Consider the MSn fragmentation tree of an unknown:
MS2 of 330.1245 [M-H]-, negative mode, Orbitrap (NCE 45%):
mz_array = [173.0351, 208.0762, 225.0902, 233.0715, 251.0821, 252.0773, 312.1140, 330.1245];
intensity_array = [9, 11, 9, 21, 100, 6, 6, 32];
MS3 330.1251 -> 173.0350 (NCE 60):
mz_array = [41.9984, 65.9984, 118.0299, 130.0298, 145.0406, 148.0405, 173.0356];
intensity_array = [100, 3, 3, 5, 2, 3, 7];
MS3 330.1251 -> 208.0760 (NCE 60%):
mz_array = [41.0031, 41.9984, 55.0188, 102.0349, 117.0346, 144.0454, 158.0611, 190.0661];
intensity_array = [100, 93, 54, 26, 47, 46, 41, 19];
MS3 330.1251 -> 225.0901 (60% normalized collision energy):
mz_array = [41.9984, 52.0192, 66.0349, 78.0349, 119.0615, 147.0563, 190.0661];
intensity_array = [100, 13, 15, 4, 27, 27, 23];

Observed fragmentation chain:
C20H16N3O2- -(C11H11N)-> C9H5N2O2-
C20H16N3O2- -(C6H6N2O)-> C14H10NO-
C20H16N3O2- -(C7H5O)-> C13H11N3O-
Predicted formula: C20H17N3O2. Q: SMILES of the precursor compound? Cc1cc(NC(=O)c2ccncc2)ccc1NC(=O)c1ccccc1.
